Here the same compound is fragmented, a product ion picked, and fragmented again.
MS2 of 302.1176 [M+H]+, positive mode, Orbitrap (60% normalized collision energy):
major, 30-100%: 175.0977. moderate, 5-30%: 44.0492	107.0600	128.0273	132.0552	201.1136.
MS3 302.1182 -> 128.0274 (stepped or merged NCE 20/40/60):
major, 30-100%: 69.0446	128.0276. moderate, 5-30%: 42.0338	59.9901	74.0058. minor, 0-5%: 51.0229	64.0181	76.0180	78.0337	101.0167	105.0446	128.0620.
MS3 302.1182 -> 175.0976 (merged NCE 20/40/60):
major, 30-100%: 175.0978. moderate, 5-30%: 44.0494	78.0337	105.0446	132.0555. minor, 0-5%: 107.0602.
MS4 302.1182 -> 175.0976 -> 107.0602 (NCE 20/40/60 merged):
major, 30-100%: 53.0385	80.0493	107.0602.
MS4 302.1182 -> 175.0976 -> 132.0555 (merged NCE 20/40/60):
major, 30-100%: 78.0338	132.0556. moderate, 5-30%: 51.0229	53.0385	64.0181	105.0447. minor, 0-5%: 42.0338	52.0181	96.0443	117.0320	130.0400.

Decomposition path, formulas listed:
C13H16N7S+ -(C9H10N4)-> C4H6N3S+
C13H16N7S+ -(C4H5N3S)-> C9H11N4+ -(C2H5N)-> C7H6N3+
- Candidate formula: C13H15N7S
- Structure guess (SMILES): Cn1ccc2c(N3CCN(c4cnsn4)CC3)ncnc21
- What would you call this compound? 1-{7-methyl-7H-pyrrolo[2,3-d]pyrimidin-4-yl}-4-(1,2,5-thiadiazol-3-yl)piperazine
